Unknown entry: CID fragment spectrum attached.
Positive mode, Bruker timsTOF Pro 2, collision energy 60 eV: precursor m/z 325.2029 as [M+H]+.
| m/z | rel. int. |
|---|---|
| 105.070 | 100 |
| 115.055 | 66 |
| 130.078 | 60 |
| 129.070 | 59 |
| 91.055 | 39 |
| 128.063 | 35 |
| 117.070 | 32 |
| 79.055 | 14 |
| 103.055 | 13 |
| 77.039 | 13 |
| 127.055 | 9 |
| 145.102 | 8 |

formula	C19H24N4O
smiles	CCn1nncc1C(=O)N(C1CC1)C1CC(c2ccccc2C)C1
